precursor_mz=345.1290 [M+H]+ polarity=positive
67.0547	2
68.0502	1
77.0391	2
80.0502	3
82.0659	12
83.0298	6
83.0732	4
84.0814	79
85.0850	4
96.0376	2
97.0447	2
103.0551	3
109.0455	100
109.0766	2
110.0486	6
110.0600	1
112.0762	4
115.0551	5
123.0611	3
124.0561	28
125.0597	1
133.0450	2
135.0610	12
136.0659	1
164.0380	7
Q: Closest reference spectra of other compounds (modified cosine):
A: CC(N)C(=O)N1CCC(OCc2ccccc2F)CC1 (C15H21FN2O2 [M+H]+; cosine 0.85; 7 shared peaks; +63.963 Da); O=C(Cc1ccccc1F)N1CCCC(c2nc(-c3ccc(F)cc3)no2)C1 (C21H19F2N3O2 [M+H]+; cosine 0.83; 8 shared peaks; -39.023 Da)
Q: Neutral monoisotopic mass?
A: 344.1206
Q: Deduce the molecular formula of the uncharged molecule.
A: C15H21FN2O4S
Q: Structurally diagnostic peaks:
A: 109.0455 = fluorobenzyl, 84.0814 = tetrahydropyridinium (piperidine type), 77.0391 = phenyl
Q: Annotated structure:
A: O=C(O)C1CCCN(S(=O)(=O)NCCCc2cccc(F)c2)C1
Q: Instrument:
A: Bruker timsTOF Pro 2
Q: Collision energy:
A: 60 eV
Q: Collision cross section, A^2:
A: 166.8
